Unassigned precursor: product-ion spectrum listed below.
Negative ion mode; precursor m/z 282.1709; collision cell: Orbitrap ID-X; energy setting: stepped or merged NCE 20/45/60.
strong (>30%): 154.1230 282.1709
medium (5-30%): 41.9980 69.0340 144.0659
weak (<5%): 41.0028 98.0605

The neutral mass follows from [M-H]- as 282.1709 + 1.0073 = 283.1782 Da.
5 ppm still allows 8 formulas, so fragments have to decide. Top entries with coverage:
C13H27F2NOS +0.1 ppm, 100%
C15H25NO4 -0.6 ppm, 100%
C9H26N5O3P +3.0 ppm, 100%
Equal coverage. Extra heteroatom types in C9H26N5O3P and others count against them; C15H25NO4 stands (-0.6 ppm, RDBE 4).
Here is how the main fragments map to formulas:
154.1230 C9H16NO-, loss of C6H8O3
144.0659 C6H10NO3-, loss of C9H14O
69.0340 C4H5O-, loss of C11H19NO3
41.9980 CNO-, loss of C14H24O3; cyanate
Each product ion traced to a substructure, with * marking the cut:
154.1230 *N(*)C(=O)CC1CCCCCC1
144.0659 *N1CCC(O)(C(=O)O)CC1
With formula C15H25NO4, the structure that explains the spectrum is O=C(CC1CCCCCC1)N1CCC(O)(C(=O)O)CC1.
